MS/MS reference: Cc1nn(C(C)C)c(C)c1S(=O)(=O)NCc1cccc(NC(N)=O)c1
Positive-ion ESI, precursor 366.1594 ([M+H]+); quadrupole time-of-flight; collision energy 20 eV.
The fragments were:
106.0657 (11, C7H8N+), 132.0451 (5, C8H6NO+), 149.0718 (100, C8H9N2O+), 201.0693 (23, C8H13N2O2S+), 218.0948 (2, C8H16N3O2S+), 287.1874 (21), 307.0833 (4), 323.1534 (45, C15H23N4O2S+), 324.1129 (4, C13H18N5O3S+), 325.1539 (2), 349.1309 (8, C16H21N4O3S+), 366.1597 (77, C16H24N5O3S+)
